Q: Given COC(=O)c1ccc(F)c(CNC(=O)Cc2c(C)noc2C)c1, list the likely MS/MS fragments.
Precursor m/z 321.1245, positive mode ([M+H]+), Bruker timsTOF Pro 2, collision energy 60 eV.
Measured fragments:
pico 68.050 intens. 7 [C4H6N+], pico 77.039 intens. 21 [C6H5+], pico 83.030 intens. 20, pico 97.045 intens. 5 [C6H6F+], pico 107.029 intens. 15 [C7H4F+],
pico 108.037 intens. 25 [C7H5F+], pico 109.045 intens. 100 [C7H6F+], pico 110.060 intens. 6 [C6H8NO+], pico 133.029 intens. 8, pico 136.032 intens. 7 [C8H5FO+],
pico 137.040 intens. 61 [C8H6FO+], pico 167.051 intens. 14 [C9H8FO2+]
CCS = 167.7
